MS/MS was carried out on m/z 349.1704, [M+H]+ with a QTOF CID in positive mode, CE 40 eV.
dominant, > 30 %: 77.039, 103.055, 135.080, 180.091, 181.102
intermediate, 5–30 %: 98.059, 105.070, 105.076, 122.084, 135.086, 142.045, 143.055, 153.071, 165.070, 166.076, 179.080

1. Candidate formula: C17H24N4O2S
2. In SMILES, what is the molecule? COCc1nsc(N2CCN(C(C)c3cccc(OC)c3)CC2)n1
3. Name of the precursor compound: 1-[3-(methoxymethyl)-1,2,4-thiadiazol-5-yl]-4-[1-(3-methoxyphenyl)ethyl]piperazine
